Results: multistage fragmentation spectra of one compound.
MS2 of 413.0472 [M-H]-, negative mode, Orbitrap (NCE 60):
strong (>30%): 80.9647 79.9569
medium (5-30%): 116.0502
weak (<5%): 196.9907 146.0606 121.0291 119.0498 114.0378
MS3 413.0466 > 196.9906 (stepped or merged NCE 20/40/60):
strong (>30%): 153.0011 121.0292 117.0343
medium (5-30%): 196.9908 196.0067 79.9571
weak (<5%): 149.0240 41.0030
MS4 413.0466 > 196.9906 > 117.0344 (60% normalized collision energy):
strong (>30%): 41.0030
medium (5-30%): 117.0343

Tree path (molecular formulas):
C16H17N2O7S2- -(C8H12N2O3S)-> C8H5O4S- -(O3S)-> C8H5O-
- Top-ranked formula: C16H18N2O7S2
- Write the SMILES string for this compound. CC1(C)SC2C(NC(=O)C(c3ccccc3)S(=O)(=O)O)C(=O)N2C1C(=O)O
- State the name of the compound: Sulbenicillin
